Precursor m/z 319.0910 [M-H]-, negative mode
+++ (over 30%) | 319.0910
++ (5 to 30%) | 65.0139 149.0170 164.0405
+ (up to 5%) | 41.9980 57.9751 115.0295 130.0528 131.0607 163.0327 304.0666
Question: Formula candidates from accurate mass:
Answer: C19H16N2OS (-0.2 ppm), C9H20ClF2N4O2P (+0.7 ppm), C10H22ClFN2O4S (+3.1 ppm), C12H13FN8S (+4.6 ppm); 32 CHNOPSFCl formulas within 5 ppm
Question: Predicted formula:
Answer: C19H16N2OS
Question: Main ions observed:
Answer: 164.0405 C8H8N2S-, 149.0170 C7H5N2S-
Question: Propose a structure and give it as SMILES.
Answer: CCc1c(C)sc(NC(=O)c2cccc3ccccc23)c1C#N
Question: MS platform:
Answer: Orbitrap ID-X
Question: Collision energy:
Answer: merged NCE 20/60
